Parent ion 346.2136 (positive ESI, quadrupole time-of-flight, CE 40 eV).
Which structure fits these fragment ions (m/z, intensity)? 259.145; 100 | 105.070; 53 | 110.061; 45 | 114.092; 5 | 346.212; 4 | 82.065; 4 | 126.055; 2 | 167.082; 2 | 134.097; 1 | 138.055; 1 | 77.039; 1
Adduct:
[M+H]+
Neutral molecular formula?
C19H27N3O3
Structure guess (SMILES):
Cc1ccccc1CNC(=O)C1CC(=O)N(CCN2CCOCC2)C1
Give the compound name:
N-[(2-methylphenyl)methyl]-1-[2-(morpholin-4-yl)ethyl]-5-oxopyrrolidine-3-carboxamide
